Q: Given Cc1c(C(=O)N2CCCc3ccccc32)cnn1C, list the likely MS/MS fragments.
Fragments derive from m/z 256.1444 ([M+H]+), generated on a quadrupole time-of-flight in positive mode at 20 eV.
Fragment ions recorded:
major, 30-100%: [123.0560 [C6H7N2O+], 256.1456 [C15H18N3O+]]
moderate, 5-30%: [132.0450 [C8H6NO+], 160.0764 [C10H10NO+]]
minor, 0-5%: [132.0816 [C9H10N+]]
